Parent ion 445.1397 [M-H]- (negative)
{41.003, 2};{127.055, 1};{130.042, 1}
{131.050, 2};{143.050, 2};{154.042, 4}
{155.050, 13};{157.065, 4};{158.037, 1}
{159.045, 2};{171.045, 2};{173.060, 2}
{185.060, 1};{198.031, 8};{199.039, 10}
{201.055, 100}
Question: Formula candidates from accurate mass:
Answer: C26H20F6 (+0.1 ppm), C25H22N2O6 (-1.8 ppm), C24H28FO3PS (-2.5 ppm), C23H21F3N2O4 (+3.7 ppm); 125 CHNOPSFCl formulas within 5 ppm
Question: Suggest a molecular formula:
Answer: C25H22N2O6
Question: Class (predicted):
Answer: Carboxylic acids and derivatives / Amino acids, peptides, and analogues
Question: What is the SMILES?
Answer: o1c(=O)c2c(c3ccc(OCC(=O)NC(Cc4c[nH]c5ccccc45)C(=O)O)cc13)CCC2
Question: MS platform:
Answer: Orbitrap ID-X, MSn scans merged into one pseudo-MS2
Question: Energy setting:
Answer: NCE 20/30/40/60 merged
